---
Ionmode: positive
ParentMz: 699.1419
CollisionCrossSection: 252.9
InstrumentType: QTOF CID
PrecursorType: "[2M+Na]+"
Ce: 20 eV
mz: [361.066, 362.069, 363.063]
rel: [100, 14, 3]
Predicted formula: C15H18N2O3S2. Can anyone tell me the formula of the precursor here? C30H36N4NaO6S4+.
